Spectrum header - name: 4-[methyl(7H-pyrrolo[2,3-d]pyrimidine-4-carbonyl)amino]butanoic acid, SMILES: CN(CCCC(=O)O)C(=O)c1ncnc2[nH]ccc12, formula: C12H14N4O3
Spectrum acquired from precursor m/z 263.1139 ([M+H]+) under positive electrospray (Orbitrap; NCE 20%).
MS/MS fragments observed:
S, >30%: 136.0502 164.0451 263.1137 [C12H15N4O3+] | M, 5-30%: 118.0397 [C6H4N3+] 201.1131 [C11H13N4+] 245.1031 [C12H13N4O2+] | W, <5%: 177.0768 [C8H9N4O+]
